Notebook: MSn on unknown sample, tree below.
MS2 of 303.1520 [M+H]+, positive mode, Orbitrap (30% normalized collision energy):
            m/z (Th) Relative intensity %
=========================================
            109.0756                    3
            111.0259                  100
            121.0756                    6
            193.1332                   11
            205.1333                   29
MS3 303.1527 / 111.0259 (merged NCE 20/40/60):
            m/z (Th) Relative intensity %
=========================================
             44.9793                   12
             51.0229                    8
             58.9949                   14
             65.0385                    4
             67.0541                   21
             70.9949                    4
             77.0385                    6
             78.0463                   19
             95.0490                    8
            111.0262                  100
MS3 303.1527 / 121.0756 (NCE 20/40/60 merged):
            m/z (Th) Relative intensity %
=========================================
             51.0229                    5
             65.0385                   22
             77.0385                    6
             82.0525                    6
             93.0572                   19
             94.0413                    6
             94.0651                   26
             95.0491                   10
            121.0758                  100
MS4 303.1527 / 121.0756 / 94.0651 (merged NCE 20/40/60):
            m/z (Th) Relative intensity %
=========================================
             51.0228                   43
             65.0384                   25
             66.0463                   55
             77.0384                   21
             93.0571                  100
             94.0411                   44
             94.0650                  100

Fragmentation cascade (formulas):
C17H23N2OS+, minus C11H16N2O gives C6H7S+
C17H23N2OS+, minus C10H14OS gives C7H9N2+, minus CHN gives C6H8N+
1. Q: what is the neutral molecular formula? C17H22N2OS
2. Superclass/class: Benzenoids / Benzene and substituted derivatives
3. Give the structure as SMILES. CCCCC(=O)Nc1ccc(NCc2ccc(C)s2)cc1
